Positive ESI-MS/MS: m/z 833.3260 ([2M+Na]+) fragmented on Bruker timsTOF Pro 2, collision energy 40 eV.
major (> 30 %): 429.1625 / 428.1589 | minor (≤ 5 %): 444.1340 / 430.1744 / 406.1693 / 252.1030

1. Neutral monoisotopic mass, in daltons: 405.1689
2. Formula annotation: C23H23N3O4
3. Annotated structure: CC(C)c1ccc(N2CCC(C(=O)OCc3cc(=O)n4ccccc4n3)C2=O)cc1
